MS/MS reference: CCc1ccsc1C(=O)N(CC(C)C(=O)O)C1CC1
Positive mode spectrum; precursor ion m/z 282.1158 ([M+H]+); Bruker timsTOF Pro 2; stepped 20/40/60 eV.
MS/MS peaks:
<pre>
77.039 3% <C6H5+>
96.003 3% <C5H4S+>
97.011 6% <C5H5S+>
111.027 17% <C6H7S+>
121.011 3% <C7H5S+>
139.022 100% <C7H7OS+>
</pre>
